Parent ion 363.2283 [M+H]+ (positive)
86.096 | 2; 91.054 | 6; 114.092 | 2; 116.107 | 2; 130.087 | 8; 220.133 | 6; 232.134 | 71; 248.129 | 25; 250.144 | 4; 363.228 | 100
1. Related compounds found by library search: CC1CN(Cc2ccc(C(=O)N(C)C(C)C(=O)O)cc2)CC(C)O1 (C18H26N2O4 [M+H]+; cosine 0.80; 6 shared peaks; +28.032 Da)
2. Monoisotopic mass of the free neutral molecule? 362.2206
3. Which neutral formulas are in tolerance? C20H30N2O4 (+1.3 ppm), C13H27F5N6 (-2.0 ppm), C18H35O5P (-3.3 ppm), C13H27FN8O3 (+5.5 ppm), C10H29ClF2N10 (-6.4 ppm); 32 CHNOPSFCl formulas within 10 ppm
4. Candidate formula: C20H30N2O4
5. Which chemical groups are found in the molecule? carboxylic acid, amide, tertiary amine, benzene ring, morpholine
6. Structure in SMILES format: CCC(C)N(CC(=O)O)C(=O)c1ccc(CN2CC(C)OC(C)C2)cc1
7. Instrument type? Bruker timsTOF Pro 2
8. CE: 20 eV
9. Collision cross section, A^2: 198.0
